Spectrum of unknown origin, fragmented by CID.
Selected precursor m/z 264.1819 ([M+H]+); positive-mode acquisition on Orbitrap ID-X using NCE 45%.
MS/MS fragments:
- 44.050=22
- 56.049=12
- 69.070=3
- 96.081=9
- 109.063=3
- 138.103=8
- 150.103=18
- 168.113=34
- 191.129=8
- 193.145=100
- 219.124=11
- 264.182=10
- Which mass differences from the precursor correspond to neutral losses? C2H7N (dimethylamine or ethylamine) to 219.124
- What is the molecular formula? C13H21N5O
- Determine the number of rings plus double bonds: 6
- Propose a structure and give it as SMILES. CCNC(=O)N1CCn2c(nnc2C2CCCC2)C1
